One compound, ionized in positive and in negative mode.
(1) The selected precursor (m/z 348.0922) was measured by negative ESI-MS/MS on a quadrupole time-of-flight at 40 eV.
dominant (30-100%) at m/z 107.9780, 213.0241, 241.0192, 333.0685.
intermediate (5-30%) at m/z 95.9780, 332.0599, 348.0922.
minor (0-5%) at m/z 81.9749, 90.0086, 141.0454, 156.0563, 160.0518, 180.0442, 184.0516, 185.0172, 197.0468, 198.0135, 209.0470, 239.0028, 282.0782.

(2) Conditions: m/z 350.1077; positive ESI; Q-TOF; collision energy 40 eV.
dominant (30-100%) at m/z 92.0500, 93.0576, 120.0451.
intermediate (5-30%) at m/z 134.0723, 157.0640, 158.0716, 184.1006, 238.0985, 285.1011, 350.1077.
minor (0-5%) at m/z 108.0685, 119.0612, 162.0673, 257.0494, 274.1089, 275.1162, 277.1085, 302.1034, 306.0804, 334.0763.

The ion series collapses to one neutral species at 349.0995 from 348.0922 as [M-H]-; 349.1004 from 350.1077 as [M+H]+.
Assigned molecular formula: C18H15N5OS
Which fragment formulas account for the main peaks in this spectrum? from the [M-H]- precursor, 333.0685 C17H11N5OS-, 332.0599 C17H10N5OS-, 282.0782 C17H8N5-, 241.0192 C11H5N4OS-, 213.0241 C10H5N4S-
Best-matching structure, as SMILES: CSc1nn(-c2ccccc2)c(NC(=O)c2ccnc(C)c2)c1C#N
